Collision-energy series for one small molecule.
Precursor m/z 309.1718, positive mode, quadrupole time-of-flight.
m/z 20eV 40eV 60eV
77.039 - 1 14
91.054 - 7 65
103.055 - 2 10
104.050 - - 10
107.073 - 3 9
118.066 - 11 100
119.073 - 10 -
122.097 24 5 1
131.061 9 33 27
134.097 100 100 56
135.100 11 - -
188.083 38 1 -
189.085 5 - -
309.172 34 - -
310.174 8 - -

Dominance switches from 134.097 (C9H12N+) to 118.066 (C8H8N+) across the collision energy range.
Which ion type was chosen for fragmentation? [M+H]+. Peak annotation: 188.083 C10H10N3O+; 134.097 C9H12N+; 131.061 C8H7N2+; 122.097 C8H12N+; 119.073 C8H9N+; 118.066 C8H8N+; 91.054 C7H7+; 77.039 C6H5+. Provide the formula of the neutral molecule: C18H20N4O. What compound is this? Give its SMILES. CN(C)c1ccccc1CNC(=O)Cn1ncc2ccccc21.
